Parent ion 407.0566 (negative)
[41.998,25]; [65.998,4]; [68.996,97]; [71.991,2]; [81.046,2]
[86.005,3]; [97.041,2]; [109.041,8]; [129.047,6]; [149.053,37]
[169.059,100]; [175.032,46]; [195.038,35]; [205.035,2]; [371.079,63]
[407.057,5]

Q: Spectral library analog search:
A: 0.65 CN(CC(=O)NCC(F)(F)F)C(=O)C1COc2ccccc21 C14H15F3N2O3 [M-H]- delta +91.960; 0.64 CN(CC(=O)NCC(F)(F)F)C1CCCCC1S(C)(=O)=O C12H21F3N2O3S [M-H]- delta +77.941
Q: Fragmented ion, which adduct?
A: [M+Cl]-
Q: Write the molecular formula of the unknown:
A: C15H15F3N4O2S
Q: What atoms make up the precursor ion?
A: C15H15ClF3N4O2S-
Q: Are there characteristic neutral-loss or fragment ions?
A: 41.998 = cyanate
Q: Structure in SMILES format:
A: CC(NC(=O)Nc1csnc1-c1ccccc1)C(=O)NCC(F)(F)F
Q: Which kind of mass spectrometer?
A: Orbitrap ID-X, MSn scans merged into one pseudo-MS2
Q: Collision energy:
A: NCE 15/20/40/60 merged
